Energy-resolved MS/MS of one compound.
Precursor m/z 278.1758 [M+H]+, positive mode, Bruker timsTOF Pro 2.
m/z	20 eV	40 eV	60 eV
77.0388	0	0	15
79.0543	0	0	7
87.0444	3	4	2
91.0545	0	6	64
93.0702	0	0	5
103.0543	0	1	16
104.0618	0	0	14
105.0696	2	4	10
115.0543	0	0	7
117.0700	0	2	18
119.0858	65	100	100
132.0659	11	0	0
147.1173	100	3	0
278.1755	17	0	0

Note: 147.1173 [C11H15+] is the top peak at low CE, replaced by 119.0858 [C9H11+] once the energy is high.
What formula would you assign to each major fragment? 147.1173 C11H15+; 132.0659 C5H10NO3+; 119.0858 C9H11+; 117.0700 C9H9+; 104.0618 C8H8+; 103.0543 C8H7+; 91.0545 C7H7+; 77.0388 C6H5+. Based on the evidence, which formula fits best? C16H23NO3. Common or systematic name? N-[1-(3,5-dimethylphenyl)propan-2-yl]-1,4-dioxane-2-carboxamide. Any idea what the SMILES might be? Cc1cc(C)cc(CC(C)NC(=O)C2COCCO2)c1.
